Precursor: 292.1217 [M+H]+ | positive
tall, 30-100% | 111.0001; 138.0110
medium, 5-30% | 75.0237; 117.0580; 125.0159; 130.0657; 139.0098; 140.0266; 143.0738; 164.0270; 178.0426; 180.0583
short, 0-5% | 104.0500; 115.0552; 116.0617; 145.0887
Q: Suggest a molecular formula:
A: C15H18ClN3O
Q: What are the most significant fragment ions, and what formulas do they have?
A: 138.0110 C7H5ClN+; 117.0580 C8H7N+; 111.0001 C6H4Cl+
Q: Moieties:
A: aniline nitrogen, urea, benzene ring, pyrrolidine, aryl chloride
Q: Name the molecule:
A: N-[1-(4-chlorophenyl)pyrrolidin-3-yl]-3-methylideneazetidine-1-carboxamide
Q: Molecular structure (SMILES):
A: C=C1CN(C(=O)NC2CCN(c3ccc(Cl)cc3)C2)C1
Q: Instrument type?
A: Bruker timsTOF Pro 2
Q: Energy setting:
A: 60 eV
Q: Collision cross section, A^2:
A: 168.4
